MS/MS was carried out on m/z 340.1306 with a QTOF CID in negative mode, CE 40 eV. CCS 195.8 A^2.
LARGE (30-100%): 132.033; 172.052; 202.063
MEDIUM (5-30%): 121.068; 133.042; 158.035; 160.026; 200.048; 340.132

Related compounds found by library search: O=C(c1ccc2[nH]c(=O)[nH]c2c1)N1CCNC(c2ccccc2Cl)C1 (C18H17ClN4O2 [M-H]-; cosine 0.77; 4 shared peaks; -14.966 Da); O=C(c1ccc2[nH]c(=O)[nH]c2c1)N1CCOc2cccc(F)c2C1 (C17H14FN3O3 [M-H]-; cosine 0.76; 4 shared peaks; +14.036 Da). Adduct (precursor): [M-H]-. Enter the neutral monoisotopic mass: 341.1376. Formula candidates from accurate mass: C18H19N3O4 (+0.9 ppm), C10H24ClN7O2S (-6.4 ppm), C15H23N3O4S (-8.9 ppm), C13H17F2N7O2 (-9.7 ppm); 57 CHNOPSFCl formulas within 10 ppm. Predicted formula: C18H19N3O4. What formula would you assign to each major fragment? 202.063 C10H8N3O2-; 200.048 C10H6N3O2-; 172.052 C9H6N3O-; 158.035 C8H4N3O-; 133.042 C7H5N2O-; 132.033 C7H4N2O-; 121.068 C8H9O-. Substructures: amide; benzene ring; morpholine; furan; imidazole. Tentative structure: CCc1ccc(C2COCCN2C(=O)c2ccc3[nH]c(=O)[nH]c3c2)o1.
